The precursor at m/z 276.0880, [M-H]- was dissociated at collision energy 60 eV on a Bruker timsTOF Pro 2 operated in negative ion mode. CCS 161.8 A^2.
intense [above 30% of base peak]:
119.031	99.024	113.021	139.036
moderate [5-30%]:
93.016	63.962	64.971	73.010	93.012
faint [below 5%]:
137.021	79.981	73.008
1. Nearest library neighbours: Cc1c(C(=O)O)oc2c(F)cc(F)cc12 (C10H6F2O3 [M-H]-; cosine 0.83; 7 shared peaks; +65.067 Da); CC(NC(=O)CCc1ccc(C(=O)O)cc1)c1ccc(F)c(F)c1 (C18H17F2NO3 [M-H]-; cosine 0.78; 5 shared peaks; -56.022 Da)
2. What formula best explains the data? C12H17F2NO2S
3. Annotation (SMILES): C(NS(=O)(=O)CCC)C(C)c1ccc(F)c(F)c1
